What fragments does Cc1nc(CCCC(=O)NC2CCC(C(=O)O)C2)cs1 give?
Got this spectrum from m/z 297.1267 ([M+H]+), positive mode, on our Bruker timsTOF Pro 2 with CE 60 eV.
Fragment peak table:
strong (>30%): 112.022 [C5H6NS+] 140.053 [C7H10NS+]
medium (5-30%): 70.996 82.065 [C5H8N+] 97.011 [C5H5S+] 99.027
weak (<5%): 84.003 85.011 112.076 [C6H10NO+] 126.038 [C6H8NS+] 168.049 [C8H10NOS+]
Collision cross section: 170.2
